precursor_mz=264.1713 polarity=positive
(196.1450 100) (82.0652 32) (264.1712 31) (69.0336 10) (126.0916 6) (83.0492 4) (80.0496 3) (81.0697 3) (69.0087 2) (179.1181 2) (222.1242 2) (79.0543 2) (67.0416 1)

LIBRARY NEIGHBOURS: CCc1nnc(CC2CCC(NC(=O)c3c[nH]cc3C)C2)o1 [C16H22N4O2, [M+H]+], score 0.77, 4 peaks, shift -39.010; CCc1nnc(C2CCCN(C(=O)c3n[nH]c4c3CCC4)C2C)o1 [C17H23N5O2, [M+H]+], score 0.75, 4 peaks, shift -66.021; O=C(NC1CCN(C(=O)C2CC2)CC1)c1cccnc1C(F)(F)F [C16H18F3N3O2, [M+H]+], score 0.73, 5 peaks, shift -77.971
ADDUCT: [M+H]+
FORMULA: C14H21N3O2
FRAGMENTS: 196.1450 C10H18N3O+; 82.0652 C5H8N+; 69.0336 C4H5O+
SMILES: n1c(CC)noc1CC1CCN(C(=O)C2CC2)CC1
INSTRUMENT: Bruker timsTOF Pro 2
COLLISION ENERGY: 20/40/60 eV combined
CCS: 162.9
